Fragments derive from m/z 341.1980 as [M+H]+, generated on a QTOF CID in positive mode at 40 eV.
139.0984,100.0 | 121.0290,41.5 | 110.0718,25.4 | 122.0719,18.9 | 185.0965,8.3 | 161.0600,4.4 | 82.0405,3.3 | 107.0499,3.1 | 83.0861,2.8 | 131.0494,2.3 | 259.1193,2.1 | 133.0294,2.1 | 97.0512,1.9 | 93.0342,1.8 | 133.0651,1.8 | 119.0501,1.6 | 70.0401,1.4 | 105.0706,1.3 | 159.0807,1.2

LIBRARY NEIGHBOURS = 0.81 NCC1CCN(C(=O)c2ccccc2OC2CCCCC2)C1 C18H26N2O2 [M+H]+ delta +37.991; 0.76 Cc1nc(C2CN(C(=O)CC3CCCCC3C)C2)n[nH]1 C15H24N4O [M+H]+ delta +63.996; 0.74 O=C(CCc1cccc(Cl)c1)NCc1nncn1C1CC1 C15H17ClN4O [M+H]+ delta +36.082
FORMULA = C19H24N4O2
FRAGMENTS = 185.0965 C13H13O+, 161.0600 C10H9O2+, 139.0984 C6H11N4+, 122.0719 C6H8N3+, 121.0290 C7H5O2+, 110.0718 C5H8N3+, 107.0499 C7H7O+, 82.0405 C3H4N3+
GROUPS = amide, benzene ring
SMILES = O=C(NCc1nncn1C1CC1)c1ccccc1OC1CCCCC1
